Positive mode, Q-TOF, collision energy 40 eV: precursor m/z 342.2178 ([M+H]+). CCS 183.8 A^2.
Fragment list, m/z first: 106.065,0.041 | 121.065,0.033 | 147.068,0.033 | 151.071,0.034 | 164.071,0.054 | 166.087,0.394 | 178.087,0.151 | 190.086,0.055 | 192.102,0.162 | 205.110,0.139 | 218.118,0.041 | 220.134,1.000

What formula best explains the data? C20H27N3O2
functional_groups: methoxy, secondary amine, aniline nitrogen, benzene ring, pyridine, piperidine
What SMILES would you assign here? COc1cc(OC)cc(N2CCC(NC(C)c3ccccn3)CC2)c1
